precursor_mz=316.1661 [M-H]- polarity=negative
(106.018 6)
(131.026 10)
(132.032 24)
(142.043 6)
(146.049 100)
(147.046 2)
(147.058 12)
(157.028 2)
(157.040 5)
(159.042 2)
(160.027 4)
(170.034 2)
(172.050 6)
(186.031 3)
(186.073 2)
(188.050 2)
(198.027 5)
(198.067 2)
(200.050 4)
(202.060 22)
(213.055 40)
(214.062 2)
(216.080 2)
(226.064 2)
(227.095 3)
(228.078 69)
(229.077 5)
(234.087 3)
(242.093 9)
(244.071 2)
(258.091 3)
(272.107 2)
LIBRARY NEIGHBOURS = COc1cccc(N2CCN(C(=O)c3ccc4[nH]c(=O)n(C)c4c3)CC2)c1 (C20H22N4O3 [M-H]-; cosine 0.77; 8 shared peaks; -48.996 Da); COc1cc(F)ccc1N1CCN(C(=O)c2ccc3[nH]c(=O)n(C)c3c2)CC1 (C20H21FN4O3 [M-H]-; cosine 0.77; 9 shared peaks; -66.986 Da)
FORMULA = C17H23N3O3
FRAGMENTS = 242.093 C13H12N3O2-, 228.078 C12H10N3O2-, 202.060 C10H8N3O2-, 172.050 C9H6N3O-, 147.058 C8H7N2O-, 146.049 C8H6N2O-, 132.032 C7H4N2O-, 131.026 C7H3N2O-
NAME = 1-methyl-5-[(3S)-3-(2-methylpropyl)morpholine-4-carbonyl]-2,3-dihydro-1H-1,3-benzodiazol-2-one
SMILES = CC(C)CC1COCCN1C(=O)c1ccc2c(c1)[nH]c(=O)n2C
INSTRUMENT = Bruker timsTOF Pro 2
COLLISION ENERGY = 60 eV
CCS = 187.9
